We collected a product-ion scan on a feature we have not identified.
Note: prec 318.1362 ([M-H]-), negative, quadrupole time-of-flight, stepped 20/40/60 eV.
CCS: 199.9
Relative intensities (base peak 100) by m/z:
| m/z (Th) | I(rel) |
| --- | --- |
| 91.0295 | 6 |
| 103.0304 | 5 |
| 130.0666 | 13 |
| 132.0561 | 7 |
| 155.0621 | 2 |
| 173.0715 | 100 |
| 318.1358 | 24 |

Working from [M-H]-: M = 318.1362 + 1.0073 = 319.1435 Da.
Accurate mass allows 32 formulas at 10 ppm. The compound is C18H17N5O (+0.5 ppm, 13 rings plus double bonds).
Annotated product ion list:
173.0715 C10H9N2O-, loss of C8H7N3
132.0561 C7H6N3-, loss of C11H10N2O
130.0666 C9H8N-, loss of C9H8N4O
103.0304 C6H3N2-, loss of C12H13N3O
Fragment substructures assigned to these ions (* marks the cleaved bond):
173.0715 *NC(=O)c1cc2ccc(C)cc2[nH]1
132.0561 *Cc1nnc2ccccn12
130.0666 *c1cc2ccc(C)cc2[nH]1
The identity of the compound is Cc1ccc2cc(C(=O)NCCc3nnc4ccccn34)[nH]c2c1, formula C18H17N5O.
